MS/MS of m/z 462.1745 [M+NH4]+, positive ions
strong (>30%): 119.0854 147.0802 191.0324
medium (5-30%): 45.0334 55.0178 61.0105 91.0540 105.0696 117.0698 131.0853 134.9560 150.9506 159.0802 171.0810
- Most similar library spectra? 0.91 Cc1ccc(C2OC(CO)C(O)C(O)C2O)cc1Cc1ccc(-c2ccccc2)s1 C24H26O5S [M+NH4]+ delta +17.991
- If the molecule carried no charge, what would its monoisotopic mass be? 444.1407
- Possible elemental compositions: C24H25FO5S (0.0 ppm), C12H26F2N2O13 (+0.9 ppm), C19H28F4O3S2 (-2.1 ppm), C17H28ClF3N4S2 (+2.4 ppm), C17H28ClF2N2O5P (+3.2 ppm); 133 CHNOPSFCl formulas within 5 ppm
- Based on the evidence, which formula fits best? C24H25FO5S
- Write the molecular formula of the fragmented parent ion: C24H29FNO5S+
- Write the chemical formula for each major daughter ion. 191.0324 C11H8FS+, 147.0802 C10H11O+, 119.0854 C9H11+
- Which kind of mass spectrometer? Orbitrap ID-X
- Energy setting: NCE 60
